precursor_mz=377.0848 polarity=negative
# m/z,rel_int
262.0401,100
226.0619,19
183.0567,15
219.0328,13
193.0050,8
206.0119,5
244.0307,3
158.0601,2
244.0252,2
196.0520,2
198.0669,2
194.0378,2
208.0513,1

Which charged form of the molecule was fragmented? [M-H]-. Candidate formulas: C17H19ClN4O2S (+0.9 ppm), C17H16ClFN4O3 (+6.8 ppm), C19H17ClF2N2O2 (-6.8 ppm), C10H19ClF3N6O2P (-7.1 ppm), C11H19Cl2F3N6O (-7.6 ppm); 159 CHNOPSFCl formulas within 10 ppm. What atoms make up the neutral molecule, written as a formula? C17H19ClN4O2S. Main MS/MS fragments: 219.0328 C11H8ClN2O-, 193.0050 C10H6ClO2-, 183.0567 C11H7N2O-. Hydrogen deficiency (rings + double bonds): 10. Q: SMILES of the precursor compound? CCCCc1nnc(NC(=O)c2ccc(Cl)c(N3CCCC3=O)c2)s1. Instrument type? Bruker timsTOF Pro 2. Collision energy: 60 eV. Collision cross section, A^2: 200.8.
